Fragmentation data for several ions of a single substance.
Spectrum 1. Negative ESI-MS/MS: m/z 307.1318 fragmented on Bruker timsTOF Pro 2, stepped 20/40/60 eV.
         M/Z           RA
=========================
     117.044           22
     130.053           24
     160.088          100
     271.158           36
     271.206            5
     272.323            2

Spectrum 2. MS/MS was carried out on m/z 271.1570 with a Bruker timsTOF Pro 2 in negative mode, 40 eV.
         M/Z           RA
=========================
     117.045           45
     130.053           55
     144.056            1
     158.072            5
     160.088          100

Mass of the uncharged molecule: 272.1624 from 307.1318 as [M+Cl]-; 272.1643 from 271.1570 as [M-H]-.
Formula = C15H20N4O
Fragments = from the [M+Cl]- precursor, 271.158 C15H19N4O-, 160.088 C9H10N3-, 130.053 C8H6N2-, 117.044 C7H5N2-
Smiles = CN(Cc1nc2ccccc2[nH]1)C(=O)NC1CCCC1
